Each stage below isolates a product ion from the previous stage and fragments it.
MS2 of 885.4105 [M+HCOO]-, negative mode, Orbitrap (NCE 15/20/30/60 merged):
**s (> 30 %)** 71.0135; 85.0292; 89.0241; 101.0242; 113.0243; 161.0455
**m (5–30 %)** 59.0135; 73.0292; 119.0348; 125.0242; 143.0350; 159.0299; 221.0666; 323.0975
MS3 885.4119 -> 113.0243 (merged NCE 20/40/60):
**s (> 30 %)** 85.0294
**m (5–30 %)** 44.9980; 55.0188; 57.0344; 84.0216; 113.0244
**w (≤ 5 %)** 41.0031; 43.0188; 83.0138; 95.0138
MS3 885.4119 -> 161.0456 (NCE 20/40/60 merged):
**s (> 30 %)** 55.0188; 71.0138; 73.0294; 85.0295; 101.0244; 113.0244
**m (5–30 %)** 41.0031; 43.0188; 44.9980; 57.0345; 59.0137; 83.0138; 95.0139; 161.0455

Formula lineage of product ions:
C43H65O19- -(C38H60O16)-> C5H5O3-
C43H65O19- -(C37H56O14)-> C6H9O5-
Question: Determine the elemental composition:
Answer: C42H64O17
Question: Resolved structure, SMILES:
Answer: COC1CC(OC2CCC3(C)C(=CCC4C3CCC3(C)C(C5=CC(=O)OC5)CCC43O)C2)OC(C)C1OC1OC(COC2OC(CO)C(O)C(O)C2O)C(O)C(O)C1O
